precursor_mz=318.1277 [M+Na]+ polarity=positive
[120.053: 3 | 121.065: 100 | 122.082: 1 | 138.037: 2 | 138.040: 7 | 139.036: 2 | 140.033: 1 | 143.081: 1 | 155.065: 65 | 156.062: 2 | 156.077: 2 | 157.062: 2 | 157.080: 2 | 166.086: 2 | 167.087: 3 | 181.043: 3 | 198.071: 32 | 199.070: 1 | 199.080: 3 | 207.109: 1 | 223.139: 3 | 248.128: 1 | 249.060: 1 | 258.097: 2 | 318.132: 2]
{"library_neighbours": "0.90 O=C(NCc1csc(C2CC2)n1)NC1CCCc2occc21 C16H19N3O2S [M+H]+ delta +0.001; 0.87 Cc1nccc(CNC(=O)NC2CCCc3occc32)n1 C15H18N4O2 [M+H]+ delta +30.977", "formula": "C13H20F3NO3", "rdbe": "3", "smiles": "COC(=O)C1CCCCCC1NC(=O)CCC(F)(F)F", "instrument": "Bruker timsTOF Pro 2", "collision_energy": "20 eV", "ccs": "176.2"}
